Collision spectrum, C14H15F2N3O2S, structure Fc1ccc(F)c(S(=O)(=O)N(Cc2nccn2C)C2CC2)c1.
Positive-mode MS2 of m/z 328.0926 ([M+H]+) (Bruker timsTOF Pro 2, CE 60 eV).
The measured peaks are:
strong (>30%): 95.061 [C5H7N2+]
medium (5-30%): 81.045 [C4H5N2+] 109.077 122.072 [C6H8N3+]
weak (<5%): 83.061 [C4H7N2+] 136.088
Collision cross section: 164.8
